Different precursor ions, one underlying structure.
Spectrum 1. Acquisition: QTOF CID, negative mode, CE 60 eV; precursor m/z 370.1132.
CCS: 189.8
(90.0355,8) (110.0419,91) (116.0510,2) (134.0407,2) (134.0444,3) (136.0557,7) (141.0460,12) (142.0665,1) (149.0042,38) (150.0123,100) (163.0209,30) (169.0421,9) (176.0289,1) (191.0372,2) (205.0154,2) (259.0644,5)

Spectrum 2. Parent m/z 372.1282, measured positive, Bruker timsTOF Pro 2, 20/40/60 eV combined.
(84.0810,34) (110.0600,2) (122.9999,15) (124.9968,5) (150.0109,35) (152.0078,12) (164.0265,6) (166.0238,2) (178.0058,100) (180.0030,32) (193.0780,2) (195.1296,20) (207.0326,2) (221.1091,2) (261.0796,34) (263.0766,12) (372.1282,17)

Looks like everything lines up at 371.1205 from 370.1132 as [M-H]-, 371.1209 from 372.1282 as [M+H]+ neutral.
{"formula": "C20H19ClFN3O", "fragments": "from the [M+H]+ precursor, 261.0796 C14H14ClN2O+; 195.1296 C11H16FN2+; 178.0058 C9H5ClNO+; 150.0109 C8H5ClN+; 84.0810 C5H10N+", "smiles": "O=C(c1[nH]c2ccccc2c1Cl)N1CCC(Nc2ccc(F)cc2)CC1"}
